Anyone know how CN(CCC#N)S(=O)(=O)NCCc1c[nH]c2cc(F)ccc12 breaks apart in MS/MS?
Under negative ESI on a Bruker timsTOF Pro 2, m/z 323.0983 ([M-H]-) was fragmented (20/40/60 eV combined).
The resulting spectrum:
64.9715 11 HO2S-
78.9735 36 HNO2S-
79.9812 7 H2NO2S-
91.9805 27 CH2NO2S-
109.0078 100 CH5N2O2S-
147.0493 3
148.0559 7 C9H7FN-
175.0690 33 C10H8FN2-
177.0829 48 C10H10FN2-
239.0272 18
239.0329 20
270.0699 25
CCS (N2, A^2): 177.4
